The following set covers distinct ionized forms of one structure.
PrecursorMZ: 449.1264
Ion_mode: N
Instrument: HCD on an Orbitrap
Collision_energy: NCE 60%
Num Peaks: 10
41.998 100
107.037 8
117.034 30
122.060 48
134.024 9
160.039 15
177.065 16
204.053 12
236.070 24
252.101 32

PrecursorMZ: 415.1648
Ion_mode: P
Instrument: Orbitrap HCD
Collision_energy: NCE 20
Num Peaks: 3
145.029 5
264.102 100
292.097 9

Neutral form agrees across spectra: 414.1570 from 449.1264 as [M+Cl]-; 414.1575 from 415.1648 as [M+H]+.
FORMULA	C25H22N2O4
FRAGMENTS	from the [M+H]+ precursor, 292.097 C18H14NO3+; 264.102 C17H14NO2+; 145.029 C9H5O2+
SMILES	COc1cccc(NC(=O)C(Cc2ccccc2)NC(=O)c2cc3ccccc3o2)c1
NAME	EiM08-08779
